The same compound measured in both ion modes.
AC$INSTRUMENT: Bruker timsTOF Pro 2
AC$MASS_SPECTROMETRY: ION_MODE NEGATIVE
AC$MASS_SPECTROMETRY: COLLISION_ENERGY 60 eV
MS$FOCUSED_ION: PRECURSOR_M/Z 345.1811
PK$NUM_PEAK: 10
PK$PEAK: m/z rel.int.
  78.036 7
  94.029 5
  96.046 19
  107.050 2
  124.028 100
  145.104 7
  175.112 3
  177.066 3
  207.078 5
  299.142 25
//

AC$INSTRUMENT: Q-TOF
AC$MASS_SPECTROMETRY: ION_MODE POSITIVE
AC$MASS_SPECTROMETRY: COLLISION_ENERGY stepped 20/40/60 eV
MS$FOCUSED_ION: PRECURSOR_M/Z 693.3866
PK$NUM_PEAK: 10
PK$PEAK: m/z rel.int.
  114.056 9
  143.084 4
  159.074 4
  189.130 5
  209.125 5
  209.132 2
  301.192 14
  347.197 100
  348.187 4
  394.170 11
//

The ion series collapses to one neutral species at 346.1884 from 345.1811 as [M-H]-, 346.1897 from 693.3866 as [2M+H]+.
- Write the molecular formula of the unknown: C19H26N2O4
- Main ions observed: from the [2M+H]+ precursor, 347.197 C19H27N2O4+; 301.192 C18H25N2O2+; 143.084 C11H11+; 114.056 C5H8NO2+
- Annotated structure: Cc1ccccc1C1(CNC(=O)C2CCC(C(=O)O)N2)CCOCC1
